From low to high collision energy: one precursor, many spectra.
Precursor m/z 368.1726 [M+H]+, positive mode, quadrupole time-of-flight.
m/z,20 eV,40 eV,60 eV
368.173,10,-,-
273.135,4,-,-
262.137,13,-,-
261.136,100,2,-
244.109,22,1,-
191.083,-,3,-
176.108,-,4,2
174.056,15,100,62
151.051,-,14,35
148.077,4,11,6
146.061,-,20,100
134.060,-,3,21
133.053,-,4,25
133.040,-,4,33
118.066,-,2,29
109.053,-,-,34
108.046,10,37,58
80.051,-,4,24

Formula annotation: C19H21N5O3
Best-matching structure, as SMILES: c1(OC(C)C)ccc(-n2nnc(C(=O)NCc3ccc(O)nc3)c2C)cc1
Can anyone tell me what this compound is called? N-[(6-hydroxypyridin-3-yl)methyl]-5-methyl-1-[4-(propan-2-yloxy)phenyl]-1H-1,2,3-triazole-4-carboxamide
